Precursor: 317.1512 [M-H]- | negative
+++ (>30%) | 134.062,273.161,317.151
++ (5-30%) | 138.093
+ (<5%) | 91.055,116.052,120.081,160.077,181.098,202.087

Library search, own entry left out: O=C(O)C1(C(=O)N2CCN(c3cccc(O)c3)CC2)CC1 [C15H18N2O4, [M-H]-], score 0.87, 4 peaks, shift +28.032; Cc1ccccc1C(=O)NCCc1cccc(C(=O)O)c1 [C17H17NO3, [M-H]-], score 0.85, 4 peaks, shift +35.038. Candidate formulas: C17H22N2O4 (+1.6 ppm), C16H25F2O2P (+7.7 ppm), C15H21F3N2O2 (+9.3 ppm); 33 CHNOPSFCl formulas within 10 ppm. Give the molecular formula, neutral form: C17H22N2O4. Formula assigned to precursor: C17H21N2O4-. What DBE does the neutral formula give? 8. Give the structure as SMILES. Cc1ccccc1C(=O)NC1CCN(C(C(=O)O)C(C)C)C1=O. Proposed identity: 3-methyl-2-[3-(2-methylbenzamido)-2-oxopyrrolidin-1-yl]butanoic acid. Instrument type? Bruker timsTOF Pro 2. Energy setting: stepped 20/40/60 eV. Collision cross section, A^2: 178.6.
